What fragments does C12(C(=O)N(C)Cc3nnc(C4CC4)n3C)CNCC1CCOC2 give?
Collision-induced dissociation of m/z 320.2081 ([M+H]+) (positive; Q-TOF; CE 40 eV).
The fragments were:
strong (>30%): 124.0874 134.0603 167.1295
medium (5-30%): 82.0655 97.0653 121.0761 126.0918 136.0873
